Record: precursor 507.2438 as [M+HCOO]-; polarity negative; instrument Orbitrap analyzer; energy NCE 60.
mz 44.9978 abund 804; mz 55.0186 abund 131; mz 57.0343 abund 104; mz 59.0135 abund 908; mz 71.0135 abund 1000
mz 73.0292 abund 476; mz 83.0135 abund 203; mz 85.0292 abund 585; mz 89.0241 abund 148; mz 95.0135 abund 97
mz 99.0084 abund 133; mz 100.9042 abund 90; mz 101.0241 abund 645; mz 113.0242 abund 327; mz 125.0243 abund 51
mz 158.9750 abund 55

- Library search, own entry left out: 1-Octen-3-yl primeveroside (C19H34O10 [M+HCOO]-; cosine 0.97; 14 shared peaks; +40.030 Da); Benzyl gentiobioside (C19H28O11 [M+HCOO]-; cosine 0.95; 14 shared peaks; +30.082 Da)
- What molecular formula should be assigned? C22H38O10
- Class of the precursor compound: Organic oxygen compounds > Organooxygen compounds > Carbohydrates and carbohydrate conjugates
- Putative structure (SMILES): CC1=CCC(C(C)(C)OC2OC(COC3OC(C)C(O)C(O)C3O)C(O)C(O)C2O)CC1
